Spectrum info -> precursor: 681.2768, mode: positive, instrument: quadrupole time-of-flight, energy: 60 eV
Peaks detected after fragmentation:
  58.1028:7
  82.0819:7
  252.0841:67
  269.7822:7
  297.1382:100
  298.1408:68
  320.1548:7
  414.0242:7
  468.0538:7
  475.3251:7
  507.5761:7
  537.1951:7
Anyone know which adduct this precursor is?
[2M+H]+
What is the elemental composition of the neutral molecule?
C18H17FN4O2
Double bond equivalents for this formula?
12
